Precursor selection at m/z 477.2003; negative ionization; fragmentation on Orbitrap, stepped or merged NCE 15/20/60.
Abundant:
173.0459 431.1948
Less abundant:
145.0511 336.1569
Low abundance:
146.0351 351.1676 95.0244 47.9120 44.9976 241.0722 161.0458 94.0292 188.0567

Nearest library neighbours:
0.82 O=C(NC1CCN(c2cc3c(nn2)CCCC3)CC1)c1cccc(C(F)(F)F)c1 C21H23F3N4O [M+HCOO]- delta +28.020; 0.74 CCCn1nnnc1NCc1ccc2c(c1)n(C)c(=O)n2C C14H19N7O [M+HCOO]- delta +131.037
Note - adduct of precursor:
[M+HCOO]-
Computed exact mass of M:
432.2022
Molecular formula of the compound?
C22H24N8O2
Formula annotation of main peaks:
431.1948 C22H23N8O2-, 336.1569 C17H18N7O-
Neutral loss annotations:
CH2O2 (formic acid from the adduct) to 431.1948
Ring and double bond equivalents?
15
What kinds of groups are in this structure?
amide, pyridine, piperazine, furan
What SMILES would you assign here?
c1cc(NCc2ccco2)nn2c(CCC(=O)N3CCN(c4ccccn4)CC3)nnc12
